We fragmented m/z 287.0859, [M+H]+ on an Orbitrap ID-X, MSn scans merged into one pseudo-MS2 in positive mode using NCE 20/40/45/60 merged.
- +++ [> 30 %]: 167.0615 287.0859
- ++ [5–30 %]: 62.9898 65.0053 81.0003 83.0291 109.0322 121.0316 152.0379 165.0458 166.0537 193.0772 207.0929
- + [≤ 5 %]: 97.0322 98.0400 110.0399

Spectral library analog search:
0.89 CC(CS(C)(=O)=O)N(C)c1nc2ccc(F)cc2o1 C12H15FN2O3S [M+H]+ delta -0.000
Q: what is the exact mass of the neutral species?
286.0787
Candidate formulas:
C12H15FN2O3S (-0.4 ppm), C20H11FO (-2.7 ppm), C15H14N2O2S (+3.6 ppm); 20 CHNOPSFCl formulas within 5 ppm
Neutral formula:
C12H15FN2O3S
Assigned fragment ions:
207.0929 C11H12FN2O+, 193.0772 C10H10FN2O+, 167.0615 C8H8FN2O+, 165.0458 C8H6FN2O+, 121.0316 C4H9O2S+, 109.0322 C3H9O2S+, 81.0003 CH5O2S+, 62.9898 CH3OS+
Structure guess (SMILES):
CC(CS(C)(=O)=O)N(C)c1nc2c(F)cccc2o1
Molecule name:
4-fluoro-N-(1-methanesulfonylpropan-2-yl)-N-methyl-1,3-benzoxazol-2-amine
